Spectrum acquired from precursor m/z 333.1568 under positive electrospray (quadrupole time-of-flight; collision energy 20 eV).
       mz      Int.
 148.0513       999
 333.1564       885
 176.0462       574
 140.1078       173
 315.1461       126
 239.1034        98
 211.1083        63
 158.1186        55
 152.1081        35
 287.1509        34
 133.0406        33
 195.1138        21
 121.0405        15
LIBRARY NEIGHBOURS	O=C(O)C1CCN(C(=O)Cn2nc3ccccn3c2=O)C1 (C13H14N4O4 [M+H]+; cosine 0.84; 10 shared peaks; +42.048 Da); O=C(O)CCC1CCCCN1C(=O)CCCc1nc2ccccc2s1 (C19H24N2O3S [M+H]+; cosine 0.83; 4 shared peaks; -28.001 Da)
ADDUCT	[M+H]+
FORMULA	C16H20N4O4
FRAGMENTS	315.1461 C16H19N4O3+; 176.0462 C8H6N3O2+; 158.1186 C8H16NO2+; 148.0513 C7H6N3O+; 140.1078 C8H14NO+
NAME	3-[1-(2-{3-oxo-2H,3H-[1,2,4]triazolo[4,3-a]pyridin-2-yl}acetyl)piperidin-3-yl]propanoic acid
SMILES	O=C(O)CCC1CCCN(C(=O)Cn2nc3ccccn3c2=O)C1
